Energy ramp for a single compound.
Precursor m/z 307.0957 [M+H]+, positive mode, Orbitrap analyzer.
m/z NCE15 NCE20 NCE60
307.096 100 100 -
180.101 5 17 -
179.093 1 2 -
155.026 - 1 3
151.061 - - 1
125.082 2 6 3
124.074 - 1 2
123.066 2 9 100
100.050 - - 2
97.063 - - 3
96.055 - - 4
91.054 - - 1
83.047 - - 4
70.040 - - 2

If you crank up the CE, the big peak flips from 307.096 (C14H16ClN4O2+) to 123.066 (C5H7N4+).
1. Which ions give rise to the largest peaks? 180.101 C8H12N4O+; 123.066 C5H7N4+
2. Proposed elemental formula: C14H15ClN4O2
3. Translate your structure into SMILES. CC(Oc1cccc(Cl)c1)C(=O)N1CCn2cnnc2C1
4. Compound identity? 2-(3-CHLOROPHENOXY)-1-{5H,6H,7H,8H-[1,2,4]TRIAZOLO[4,3-A]PYRAZIN-7-YL}PROPAN-1-ONE
